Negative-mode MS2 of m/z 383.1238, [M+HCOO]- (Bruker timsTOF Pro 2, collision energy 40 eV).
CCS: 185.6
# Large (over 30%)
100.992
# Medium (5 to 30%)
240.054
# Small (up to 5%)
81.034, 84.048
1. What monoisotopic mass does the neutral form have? 338.1258
2. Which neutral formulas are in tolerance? C13H19N6O3P (-0.1 ppm), C14H19ClN6O2 (-0.6 ppm), C10H20FN6O4P (-3.5 ppm), C19H24ClFS (-4.5 ppm), C13H24FN2O3PS (+7.9 ppm); 67 CHNOPSFCl formulas within 10 ppm
3. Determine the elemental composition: C14H19ClN6O2
4. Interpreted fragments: 240.054 C10H11ClN3O2-, 100.992 C3H2ClN2-, 81.034 C5H5O-
5. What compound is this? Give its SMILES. Cn1cnnc1CC1(O)CCCN(C(=O)Cn2cc(Cl)cn2)C1
